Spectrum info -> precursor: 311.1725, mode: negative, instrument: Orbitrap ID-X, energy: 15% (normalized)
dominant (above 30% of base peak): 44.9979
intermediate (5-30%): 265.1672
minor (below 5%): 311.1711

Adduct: [M+HCOO]-
Neutral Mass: 266.1743
Formula: C13H22N4O2
Smiles: C(C)(C)Cn1cc(NC(=O)NC2(C)CCOC2)cn1
